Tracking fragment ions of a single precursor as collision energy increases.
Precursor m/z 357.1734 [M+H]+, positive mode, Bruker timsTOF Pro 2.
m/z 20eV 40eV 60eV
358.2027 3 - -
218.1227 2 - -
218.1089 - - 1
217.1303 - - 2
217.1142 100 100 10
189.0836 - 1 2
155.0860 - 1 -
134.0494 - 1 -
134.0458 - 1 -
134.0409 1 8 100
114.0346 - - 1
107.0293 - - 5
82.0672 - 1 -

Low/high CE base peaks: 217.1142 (C13H14FN2+) / 134.0409 (C8H5FN+).
Q: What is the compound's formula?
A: C19H21FN4O2
Q: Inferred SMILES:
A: N#Cc1ccc(F)c(CN2CCCCC2c2nnc(C3CCCO3)o2)c1
